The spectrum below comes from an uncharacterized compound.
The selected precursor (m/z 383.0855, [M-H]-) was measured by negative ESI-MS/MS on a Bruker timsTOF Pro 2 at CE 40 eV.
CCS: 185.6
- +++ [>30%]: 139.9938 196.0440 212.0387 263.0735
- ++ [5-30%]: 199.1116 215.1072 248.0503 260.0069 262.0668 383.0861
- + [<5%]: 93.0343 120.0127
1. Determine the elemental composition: C15H20N4O4S2
2. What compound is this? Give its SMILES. CC(C)c1cc(NS(=O)(=O)c2ccc(S(=O)(=O)NC3CC3)cc2)[nH]n1
